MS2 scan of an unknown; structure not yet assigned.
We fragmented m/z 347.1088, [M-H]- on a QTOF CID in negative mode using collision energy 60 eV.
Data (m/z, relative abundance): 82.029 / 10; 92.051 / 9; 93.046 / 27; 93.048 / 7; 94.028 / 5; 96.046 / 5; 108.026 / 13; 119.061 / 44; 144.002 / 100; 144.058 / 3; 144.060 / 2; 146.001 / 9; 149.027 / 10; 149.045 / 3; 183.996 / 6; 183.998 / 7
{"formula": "C17H18ClFN4O", "smiles": "O=C(CN1CCN(c2ccccn2)CC1)Nc1ccc(F)c(Cl)c1"}
